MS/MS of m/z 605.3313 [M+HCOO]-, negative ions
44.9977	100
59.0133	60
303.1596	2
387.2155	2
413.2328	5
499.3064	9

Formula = C32H48O8
Precursor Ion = C33H49O10-
Fragments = 499.3064 C30H43O6-, 59.0133 C2H3O2-, 44.9977 CHO2-
Class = Lipids and lipid-like molecules / Steroids and steroid derivatives
Name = CUCURBITACIN Q1
Smiles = CC(=O)OC(C)(C)C=CC(=O)C(C)(O)C1C(O)CC2(C)C3CC=C4C(CC(O)C(O)C4(C)C)C3(C)C(=O)CC12C
Instrument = Orbitrap ID-X
Collision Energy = 30% (normalized)
